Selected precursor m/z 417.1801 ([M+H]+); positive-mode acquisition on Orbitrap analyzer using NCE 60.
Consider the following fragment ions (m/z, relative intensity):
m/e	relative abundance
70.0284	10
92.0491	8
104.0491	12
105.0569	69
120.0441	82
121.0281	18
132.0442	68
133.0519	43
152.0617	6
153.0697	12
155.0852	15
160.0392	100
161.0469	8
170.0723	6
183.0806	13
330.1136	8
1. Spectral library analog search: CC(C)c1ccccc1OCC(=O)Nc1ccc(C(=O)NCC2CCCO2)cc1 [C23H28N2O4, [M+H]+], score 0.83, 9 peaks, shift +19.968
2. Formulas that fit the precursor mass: C21H28F3O3P (0.0 ppm), C25H24N2O4 (-1.9 ppm), C15H26Cl2N10 (+2.2 ppm), C18H29N2O7P (+3.8 ppm), C21H20N8O2 (+4.6 ppm); 70 CHNOPSFCl formulas within 5 ppm
3. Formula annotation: C25H24N2O4
4. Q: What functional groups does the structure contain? amide, benzene ring, morpholine
5. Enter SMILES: c1cc(OCC(=O)Nc2ccc(C(=O)N3CCOCC3)cc2)ccc1-c1ccccc1
